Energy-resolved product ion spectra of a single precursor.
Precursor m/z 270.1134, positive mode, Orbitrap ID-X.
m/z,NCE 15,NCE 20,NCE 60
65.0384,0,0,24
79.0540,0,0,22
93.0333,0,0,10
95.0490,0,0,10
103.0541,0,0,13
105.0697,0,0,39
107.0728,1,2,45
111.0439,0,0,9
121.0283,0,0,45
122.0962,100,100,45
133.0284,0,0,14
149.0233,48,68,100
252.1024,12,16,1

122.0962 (C8H12N+) is most intense at low collision energy but is overtaken by 149.0233 (C8H5O3+) at high collision energy.
Question: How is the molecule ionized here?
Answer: [M+H]+
Question: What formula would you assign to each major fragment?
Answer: 252.1024 C16H14NO2+; 149.0233 C8H5O3+; 133.0284 C8H5O2+; 122.0962 C8H12N+; 121.0283 C7H5O2+; 107.0728 C7H9N+; 105.0697 C8H9+; 103.0541 C8H7+
Question: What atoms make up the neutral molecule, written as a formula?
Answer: C16H15NO3
Question: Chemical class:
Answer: Benzene and substituted derivatives / Anilides
Question: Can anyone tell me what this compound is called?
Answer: Ftaxilide
Question: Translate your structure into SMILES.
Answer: Cc1cccc(C)c1NC(=O)c1ccccc1C(=O)O
